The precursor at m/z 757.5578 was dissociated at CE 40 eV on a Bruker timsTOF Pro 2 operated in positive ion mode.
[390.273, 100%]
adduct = [2M+Na]+
formula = C20H37N3O3
